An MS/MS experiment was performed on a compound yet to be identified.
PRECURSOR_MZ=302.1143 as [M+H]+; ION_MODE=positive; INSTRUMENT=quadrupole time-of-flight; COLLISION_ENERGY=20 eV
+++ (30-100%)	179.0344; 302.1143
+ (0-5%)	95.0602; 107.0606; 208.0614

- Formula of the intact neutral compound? C15H15N3O4
- Resolved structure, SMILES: O=C(O)COc1cccc(C(=O)N2CCc3[nH]ncc3C2)c1
